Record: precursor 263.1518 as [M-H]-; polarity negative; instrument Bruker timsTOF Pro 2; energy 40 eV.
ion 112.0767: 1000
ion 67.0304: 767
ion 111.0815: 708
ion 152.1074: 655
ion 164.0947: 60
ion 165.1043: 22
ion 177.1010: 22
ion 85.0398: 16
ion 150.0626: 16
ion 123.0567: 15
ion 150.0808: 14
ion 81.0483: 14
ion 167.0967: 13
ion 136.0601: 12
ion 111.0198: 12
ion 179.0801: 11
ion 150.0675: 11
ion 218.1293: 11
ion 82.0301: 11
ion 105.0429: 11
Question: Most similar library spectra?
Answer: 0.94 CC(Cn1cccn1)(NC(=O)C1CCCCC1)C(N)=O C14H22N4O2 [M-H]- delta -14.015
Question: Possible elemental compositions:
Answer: C13H20N4O2 (+1.7 ppm), C10H21FN4O3 (-2.6 ppm), C12H25ClN2O2 (-5.2 ppm); 7 CHNOPSFCl formulas within 10 ppm
Question: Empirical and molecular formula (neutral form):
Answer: C13H20N4O2
Question: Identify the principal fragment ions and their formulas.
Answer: 152.1074 C9H14NO-, 112.0767 C6H10NO-, 67.0304 C3H3N2-
Question: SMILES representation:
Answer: CC(Cn1cccn1)(NC(=O)C1CCCC1)C(N)=O
Question: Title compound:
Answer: 2-(cyclopentylformamido)-2-methyl-3-(1H-pyrazol-1-yl)propanamide
